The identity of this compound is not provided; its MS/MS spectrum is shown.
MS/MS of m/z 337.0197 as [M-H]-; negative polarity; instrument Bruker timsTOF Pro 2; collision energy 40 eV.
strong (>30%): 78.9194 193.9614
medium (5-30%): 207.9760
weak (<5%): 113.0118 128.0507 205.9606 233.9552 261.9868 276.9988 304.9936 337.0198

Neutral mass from [M-H]-: 337.0197 + 1.0073 = 338.0270 Da.
Allowing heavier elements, C14H15BrN2O3 fits at +1.1 ppm (RDBE 8).
How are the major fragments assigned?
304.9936 C13H10BrN2O2-, loss of methanol (CH4O)
207.9760 C9H7BrN-, loss of C5H7NO3
205.9606 C9H5BrN-, loss of C5H9NO3
193.9614 C8H5BrN-, loss of C6H9NO3
78.9194 Br-, loss of C14H14N2O3; bromide
Portions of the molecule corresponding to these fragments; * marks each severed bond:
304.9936 *C(=O)C(C)NC(=O)Cc1c[nH]c2ccc(Br)cc12
207.9760 *Cc1c[nH]c2ccc(Br)cc12
205.9606 *Cc1c[nH]c2ccc(Br)cc12
193.9614 *c1c[nH]c2ccc(Br)cc12
Compound: methyl (2S)-2-[2-(5-bromo-1H-indol-3-yl)acetamido]propanoate. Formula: C14H15BrN2O3. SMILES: COC(=O)C(C)NC(=O)Cc1c[nH]c2ccc(Br)cc12.
